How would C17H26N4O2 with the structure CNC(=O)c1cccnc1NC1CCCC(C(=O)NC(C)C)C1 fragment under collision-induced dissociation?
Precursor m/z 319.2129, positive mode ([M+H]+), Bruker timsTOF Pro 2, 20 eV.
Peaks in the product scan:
229.0978 100 C13H13N2O2+
319.2133 86 C17H27N4O2+
288.1708 44 C16H22N3O2+
270.1604 21 C16H20N3O+
152.0826 21 C7H10N3O+
168.1391 17 C10H18NO+
260.1383 5 C14H18N3O2+
121.0406 3 C6H5N2O+
86.0604 2 C4H8NO+
201.1019 2 C12H13N2O+
Collision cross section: 179.6
